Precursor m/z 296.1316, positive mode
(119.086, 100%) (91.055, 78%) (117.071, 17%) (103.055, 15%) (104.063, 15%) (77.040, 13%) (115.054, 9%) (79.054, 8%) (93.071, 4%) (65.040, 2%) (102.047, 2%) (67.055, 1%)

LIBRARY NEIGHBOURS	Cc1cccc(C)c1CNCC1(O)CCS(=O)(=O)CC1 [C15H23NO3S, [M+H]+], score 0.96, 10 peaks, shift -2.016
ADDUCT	[M+H]+
FORMULA	C15H21NO3S
PRECURSOR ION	C15H22NO3S+
SMILES	Cc1ccc(C)c(CC(=O)NC2CCCS(=O)(=O)C2)c1
INSTRUMENT	Bruker timsTOF Pro 2
COLLISION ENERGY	60 eV
CCS	252.6
